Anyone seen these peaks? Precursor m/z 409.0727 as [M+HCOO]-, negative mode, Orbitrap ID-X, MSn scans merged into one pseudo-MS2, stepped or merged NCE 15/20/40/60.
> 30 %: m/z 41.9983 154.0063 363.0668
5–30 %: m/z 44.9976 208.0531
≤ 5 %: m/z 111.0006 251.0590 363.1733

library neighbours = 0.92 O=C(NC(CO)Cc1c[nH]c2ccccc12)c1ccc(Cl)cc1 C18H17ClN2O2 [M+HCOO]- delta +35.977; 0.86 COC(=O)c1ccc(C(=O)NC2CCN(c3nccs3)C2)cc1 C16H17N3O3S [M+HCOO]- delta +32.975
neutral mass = 364.0745
formula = C18H18Cl2N2O2
smiles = O=C(NCCCCNC(=O)c1cccc(Cl)c1)c1cccc(Cl)c1
